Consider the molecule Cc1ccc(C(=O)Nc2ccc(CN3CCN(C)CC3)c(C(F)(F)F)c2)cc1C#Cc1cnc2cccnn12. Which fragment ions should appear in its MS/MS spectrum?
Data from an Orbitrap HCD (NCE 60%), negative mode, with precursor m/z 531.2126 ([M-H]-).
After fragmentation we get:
-----
* 160.0203;10
* 180.0264;13 <C9H4F2NO->
* 199.0248;3
* 200.0325;22 <C9H5F3NO->
* 220.0508;4
* 230.0716;8 <C15H8N3->
* 231.0795;100
* 232.0873;3 <C15H10N3->
* 234.0666;12
* 262.0609;2
* 263.0690;25 <C15H10F3O->
* 431.1105;13
* 432.1183;56
* 464.1090;3
-----
